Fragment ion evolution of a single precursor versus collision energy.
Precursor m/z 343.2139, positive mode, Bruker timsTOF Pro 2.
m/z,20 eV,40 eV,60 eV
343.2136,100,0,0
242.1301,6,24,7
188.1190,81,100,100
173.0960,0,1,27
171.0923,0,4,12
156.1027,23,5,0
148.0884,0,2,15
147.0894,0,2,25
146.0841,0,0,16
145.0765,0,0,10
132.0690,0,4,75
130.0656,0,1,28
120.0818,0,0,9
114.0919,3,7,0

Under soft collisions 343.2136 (C19H27N4O2+) leads; under hard collisions 188.1190 (C11H14N3+) leads.
Q: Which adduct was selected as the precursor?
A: [M+H]+
Q: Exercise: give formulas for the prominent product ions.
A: 242.1301 C14H16N3O+, 188.1190 C11H14N3+, 171.0923 C11H11N2+, 156.1027 C8H14NO2+, 146.0841 C9H10N2+, 132.0690 C8H8N2+, 130.0656 C9H8N+
Q: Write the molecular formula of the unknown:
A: C19H26N4O2
Q: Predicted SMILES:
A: Cc1cc(C)n(-c2cccc(NC(=O)CCNC(=O)C(C)(C)C)c2)n1
Q: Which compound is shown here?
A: N-(2-{[3-(3,5-dimethyl-1H-pyrazol-1-yl)phenyl]carbamoyl}ethyl)-2,2-dimethylpropanamide
